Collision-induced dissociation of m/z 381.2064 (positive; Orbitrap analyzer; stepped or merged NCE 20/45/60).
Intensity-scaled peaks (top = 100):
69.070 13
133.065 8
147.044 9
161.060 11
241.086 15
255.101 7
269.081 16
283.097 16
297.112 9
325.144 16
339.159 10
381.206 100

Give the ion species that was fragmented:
[M+H]+
Elemental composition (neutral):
C24H28O4
Give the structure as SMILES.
C=CC(C)(C)c1cc2c(O)c3c(c(C(C)(C)C=C)c2oc1=O)OC(C)(C)C=C3
Compound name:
Clausarin
